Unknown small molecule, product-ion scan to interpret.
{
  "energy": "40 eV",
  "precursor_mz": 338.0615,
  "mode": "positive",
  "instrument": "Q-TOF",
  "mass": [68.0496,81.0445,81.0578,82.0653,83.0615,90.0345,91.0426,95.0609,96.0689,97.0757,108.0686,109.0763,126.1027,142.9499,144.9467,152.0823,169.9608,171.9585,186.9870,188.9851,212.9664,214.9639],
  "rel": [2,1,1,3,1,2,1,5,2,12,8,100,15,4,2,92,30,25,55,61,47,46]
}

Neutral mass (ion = [M+H]+): 338.0615 - 1.0073 = 337.0542 Da.
Allowing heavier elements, C13H16BrN5O fits at +1.2 ppm (RDBE 8).
Product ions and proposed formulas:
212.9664 C7H6BrN2O+, loss of C6H11N3
186.9870 C6H8BrN2+, loss of C7H9N3O
169.9608 C6H5BrN+, loss of C7H12N4O
152.0823 C7H10N3O+, loss of C6H7BrN2
126.1027 C6H12N3+, loss of C7H5BrN2O
109.0763 C6H9N2+, loss of C7H8BrN3O
108.0686 C6H8N2+, loss of C7H9BrN3O
97.0757 C5H9N2+, loss of C8H8BrN3O
95.0609 C5H7N2+, loss of C8H10BrN3O
Cleavage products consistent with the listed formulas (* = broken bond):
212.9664 *C(=O)Nc1ccc(Br)c(C)n1
186.9870 *Nc1ccc(Br)c(C)n1
169.9608 *c1ccc(Br)c(C)n1
152.0823 *C(=O)NCCc1ccnn1C
Answer: C13H16BrN5O, Cc1nc(NC(=O)NCCc2ccnn2C)ccc1Br
